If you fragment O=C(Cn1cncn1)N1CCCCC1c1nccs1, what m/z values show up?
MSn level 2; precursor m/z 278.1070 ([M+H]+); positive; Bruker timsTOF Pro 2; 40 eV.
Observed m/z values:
ions = {
    152.054: 100,
    126.002: 97,
    209.075: 86,
    84.081: 78,
    181.080: 65,
    98.006: 49,
    110.036: 41,
    86.006: 34,
    96.081: 33,
    124.022: 33,
    137.030: 18,
    123.015: 18,
    150.038: 15,
    167.064: 14,
    112.022: 14,
    193.109: 13,
    136.022: 12,
    82.040: 11,
    139.034: 11,
    179.065: 11
}
Collision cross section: 157.6
